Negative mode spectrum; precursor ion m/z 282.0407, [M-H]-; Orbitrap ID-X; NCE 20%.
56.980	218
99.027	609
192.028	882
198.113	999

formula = C13H11F2NO2S
smiles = c1(-c2nc(C(C)(C)C(=O)O)cs2)cc(F)ccc1F
